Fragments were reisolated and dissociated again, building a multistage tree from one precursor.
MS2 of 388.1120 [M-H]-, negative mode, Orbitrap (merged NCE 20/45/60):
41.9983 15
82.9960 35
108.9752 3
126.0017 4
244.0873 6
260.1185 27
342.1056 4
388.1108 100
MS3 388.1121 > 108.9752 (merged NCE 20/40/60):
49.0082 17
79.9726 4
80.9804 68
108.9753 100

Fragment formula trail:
C22H18N3O2S- -(C17H17N3O)-> C5HOS-
{"formula": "C22H19N3O2S", "class": "Benzenoids > Benzene and substituted derivatives > Anilides", "smiles": "CC(C)c1ccc(NC(=O)c2cccs2)c(-c2nc3ccccc3[nH]c2=O)c1"}
